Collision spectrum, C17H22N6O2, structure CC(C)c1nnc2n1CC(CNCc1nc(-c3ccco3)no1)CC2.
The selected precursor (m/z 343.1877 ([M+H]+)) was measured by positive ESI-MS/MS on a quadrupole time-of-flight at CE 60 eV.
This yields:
> 30 %:
164.119 178.134
5–30 %:
121.040 122.072 138.103 149.095 150.103 162.103
